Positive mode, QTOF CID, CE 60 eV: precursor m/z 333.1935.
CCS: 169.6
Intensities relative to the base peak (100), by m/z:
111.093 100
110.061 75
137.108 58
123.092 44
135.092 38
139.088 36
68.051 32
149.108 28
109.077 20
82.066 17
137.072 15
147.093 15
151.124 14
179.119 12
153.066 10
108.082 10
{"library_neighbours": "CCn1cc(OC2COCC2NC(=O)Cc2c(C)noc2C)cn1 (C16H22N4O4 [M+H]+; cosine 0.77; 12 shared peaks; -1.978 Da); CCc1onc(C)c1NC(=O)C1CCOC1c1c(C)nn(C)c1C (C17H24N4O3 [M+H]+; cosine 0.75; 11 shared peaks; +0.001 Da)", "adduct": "[M+H]+", "candidate_formulas": "C10H24N10OS (+2.1 ppm), C17H24F4N2 (-4.0 ppm), C17H24N4O3 (+4.2 ppm), C16H29ClF4 (-9.5 ppm); 26 CHNOPSFCl formulas within 10 ppm", "formula": "C17H24N4O3", "rdbe": "8", "smiles": "Cc1noc(C)c1CNC(=O)C1CCOC1c1c(C)nn(C)c1C"}
